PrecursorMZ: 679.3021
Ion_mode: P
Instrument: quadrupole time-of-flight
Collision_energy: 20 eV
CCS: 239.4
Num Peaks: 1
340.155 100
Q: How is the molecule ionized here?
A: [2M+H]+
Q: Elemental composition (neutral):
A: C20H21NO4
